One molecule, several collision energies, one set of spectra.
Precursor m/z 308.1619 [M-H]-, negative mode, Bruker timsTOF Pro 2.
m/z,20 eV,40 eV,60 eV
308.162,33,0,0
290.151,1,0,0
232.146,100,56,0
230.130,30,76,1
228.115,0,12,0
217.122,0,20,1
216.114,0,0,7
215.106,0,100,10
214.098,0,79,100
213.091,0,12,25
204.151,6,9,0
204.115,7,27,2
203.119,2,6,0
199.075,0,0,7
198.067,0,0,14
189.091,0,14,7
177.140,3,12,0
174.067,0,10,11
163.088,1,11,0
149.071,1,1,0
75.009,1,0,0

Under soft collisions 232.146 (C13H18N3O-) leads; under hard collisions 214.098 (C12H12N3O-) leads.
formula	C15H23N3O4
smiles	c1(C(=O)N2CCCC2(COC)C(=O)O)cn(C)nc1C(C)C
